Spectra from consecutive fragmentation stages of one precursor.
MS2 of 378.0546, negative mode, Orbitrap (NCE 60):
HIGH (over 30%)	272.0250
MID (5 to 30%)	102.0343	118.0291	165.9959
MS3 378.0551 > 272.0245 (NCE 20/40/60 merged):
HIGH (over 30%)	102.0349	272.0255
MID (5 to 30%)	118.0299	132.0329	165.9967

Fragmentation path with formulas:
C19H12N3O4S- -(C6H4NO)-> C13H8N2O3S-
1. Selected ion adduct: [M-H]-
2. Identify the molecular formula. C19H13N3O4S
3. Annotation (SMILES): O=C(Oc1ccc(NC2=NS(=O)(=O)c3ccccc32)cc1)c1cccnc1
